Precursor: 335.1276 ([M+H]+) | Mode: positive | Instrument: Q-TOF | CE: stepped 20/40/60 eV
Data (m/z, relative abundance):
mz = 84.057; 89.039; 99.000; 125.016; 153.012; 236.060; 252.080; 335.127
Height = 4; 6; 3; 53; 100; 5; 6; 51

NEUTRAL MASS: 334.1197
PRECURSOR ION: C16H20ClN4O2+
FRAGMENTS: 252.080 C13H15ClNO2+, 153.012 C8H6ClO+, 125.016 C7H6Cl+, 89.039 C7H5+, 84.057 C3H6N3+
DIAGNOSTIC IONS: 125.016 = chlorobenzyl
FORMULA: C16H19ClN4O2
RDBE: 9
GROUPS: amide, methoxy, benzene ring, pyrrolidine, aryl chloride
NAME: 3-[(2S,4R)-1-(3-chloro-2-methylbenzoyl)-4-methoxypyrrolidin-2-yl]-4-methyl-4H-1,2,4-triazole
SMILES: N1(C(=O)c2cccc(Cl)c2C)CC(OC)CC1c1nncn1C
